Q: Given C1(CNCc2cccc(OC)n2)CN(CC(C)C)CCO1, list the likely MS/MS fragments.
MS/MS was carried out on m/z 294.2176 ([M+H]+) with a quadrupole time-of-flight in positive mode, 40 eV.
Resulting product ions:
74.0606   13 / 77.0390   7 / 88.0757   7 / 100.0760   28 /
122.0606   100 / 130.1233   25 / 151.0874   37 / 156.1387   57
